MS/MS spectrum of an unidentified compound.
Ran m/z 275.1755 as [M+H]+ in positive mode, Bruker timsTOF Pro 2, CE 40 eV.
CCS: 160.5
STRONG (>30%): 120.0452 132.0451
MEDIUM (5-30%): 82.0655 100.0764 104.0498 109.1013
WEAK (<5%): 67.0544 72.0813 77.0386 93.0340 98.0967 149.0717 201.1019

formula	C16H22N2O2
smiles	CC1(C)CC(NCc2nc3ccccc3o2)C(C)(C)O1
name	N-[(1,3-benzoxazol-2-yl)methyl]-2,2,5,5-tetramethyloxolan-3-amine
